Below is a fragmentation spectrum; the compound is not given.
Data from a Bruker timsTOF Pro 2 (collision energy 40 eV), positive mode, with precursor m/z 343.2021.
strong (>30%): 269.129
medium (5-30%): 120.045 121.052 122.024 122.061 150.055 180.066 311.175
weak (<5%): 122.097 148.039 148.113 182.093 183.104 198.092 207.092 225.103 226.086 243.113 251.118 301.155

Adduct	[M+H]+
Fragments	311.175 C19H23N2O2+, 269.129 C16H17N2O2+, 180.066 C9H10NO3+
Neutral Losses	CH4O (methanol) to 311.175
Formula	C20H26N2O3
Smiles	COCCn1cc(C(=O)N(c2cc(C)ccc2C)C(C)C)ccc1=O
